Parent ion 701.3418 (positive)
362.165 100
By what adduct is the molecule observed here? [2M+Na]+
Exact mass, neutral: 339.1758
Provide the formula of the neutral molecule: C17H23F2N3O2
Which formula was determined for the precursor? C34H46F4N6NaO4+
Instrument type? Bruker timsTOF Pro 2
Energy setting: 20 eV
CCS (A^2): 254.2
